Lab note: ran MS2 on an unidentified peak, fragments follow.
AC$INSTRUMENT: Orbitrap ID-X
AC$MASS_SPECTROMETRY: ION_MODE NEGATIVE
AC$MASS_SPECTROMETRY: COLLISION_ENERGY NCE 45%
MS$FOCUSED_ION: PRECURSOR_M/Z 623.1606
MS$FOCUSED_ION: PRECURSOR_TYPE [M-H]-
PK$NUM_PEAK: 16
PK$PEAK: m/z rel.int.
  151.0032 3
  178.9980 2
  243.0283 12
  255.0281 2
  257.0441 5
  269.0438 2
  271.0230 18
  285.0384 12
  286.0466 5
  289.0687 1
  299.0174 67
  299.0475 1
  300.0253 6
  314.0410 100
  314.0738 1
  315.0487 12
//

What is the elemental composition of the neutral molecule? C28H32O16
Natural-product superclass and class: Shikimates and Phenylpropanoids; Flavonoids
Annotation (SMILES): COc1cc(-c2oc3cc(O)cc(O)c3c(=O)c2OC2OC(CO)C(O)C(O)C2OC2OC(C)C(O)C(O)C2O)ccc1O
What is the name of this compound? Isorhamnetin 3-neohesperidoside
